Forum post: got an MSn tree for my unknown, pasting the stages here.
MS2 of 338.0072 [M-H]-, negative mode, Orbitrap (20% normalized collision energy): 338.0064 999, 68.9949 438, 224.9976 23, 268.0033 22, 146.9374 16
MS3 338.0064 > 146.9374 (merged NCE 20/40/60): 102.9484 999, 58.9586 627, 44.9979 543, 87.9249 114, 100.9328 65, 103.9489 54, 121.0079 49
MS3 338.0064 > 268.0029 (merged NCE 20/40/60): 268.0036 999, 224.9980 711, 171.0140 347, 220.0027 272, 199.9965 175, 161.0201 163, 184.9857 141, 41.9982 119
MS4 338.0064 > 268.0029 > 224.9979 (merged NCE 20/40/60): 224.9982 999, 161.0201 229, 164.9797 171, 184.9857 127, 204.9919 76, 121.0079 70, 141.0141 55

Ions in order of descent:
C13H6F6NOS- -(CHF3)-> C12H5F3NOS- -(CHNO)-> C11H4F3S-
FORMULA	C13H7F6NOS
SMILES	O=C(Nc1ccc(-c2ccccc2C(F)(F)F)s1)C(F)(F)F
NAME	2,2,2-trifluoro-N-{5-[2-(trifluoromethyl)phenyl]-2-thienyl}acetamide
